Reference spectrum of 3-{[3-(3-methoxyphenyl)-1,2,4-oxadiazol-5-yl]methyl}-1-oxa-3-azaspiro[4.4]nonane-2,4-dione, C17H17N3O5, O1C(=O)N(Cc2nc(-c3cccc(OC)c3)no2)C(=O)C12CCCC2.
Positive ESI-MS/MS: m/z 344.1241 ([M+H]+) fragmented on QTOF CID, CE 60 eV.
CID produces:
S (30-100%): m/z 95.050 [C6H7O+]	79.055 [C6H7+]	77.039 [C6H5+]	81.070 [C6H9+]	67.055 [C5H7+]
M (5-30%): m/z 92.026	96.081 [C6H10N+]	107.050 [C7H7O+]	65.039 [C5H5+]
W (0-5%): m/z 68.050	80.051 [C5H6N+]	149.071 [C8H9N2O+]	118.053 [C7H6N2+]	94.065 [C6H8N+]	161.072 [C9H9N2O+]
